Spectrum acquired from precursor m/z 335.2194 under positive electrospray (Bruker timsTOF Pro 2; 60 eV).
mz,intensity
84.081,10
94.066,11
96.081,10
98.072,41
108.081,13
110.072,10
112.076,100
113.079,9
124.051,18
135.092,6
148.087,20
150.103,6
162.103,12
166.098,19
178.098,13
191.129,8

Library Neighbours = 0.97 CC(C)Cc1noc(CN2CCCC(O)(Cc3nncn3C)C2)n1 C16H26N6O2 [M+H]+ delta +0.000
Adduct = [M+H]+
Formula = C16H26N6O2
Precursor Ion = C16H27N6O2+
Fragments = 148.087 C8H10N3+, 112.076 C6H10NO+, 98.072 C4H8N3+
Smiles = Cn1cnnc1CC1(O)CCCN(Cc2nc(C(C)(C)C)no2)C1
